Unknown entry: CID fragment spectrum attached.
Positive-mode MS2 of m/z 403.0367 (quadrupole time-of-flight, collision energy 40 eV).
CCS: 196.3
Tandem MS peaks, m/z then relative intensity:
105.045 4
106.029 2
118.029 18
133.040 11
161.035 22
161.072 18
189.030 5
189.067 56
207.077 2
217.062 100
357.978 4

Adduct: [M+H]+
Formula: C18H12Cl2N4O3
Smiles: CCn1c(=O)[nH]c2cc(-c3nc(-c4c(Cl)cccc4Cl)no3)ccc2c1=O
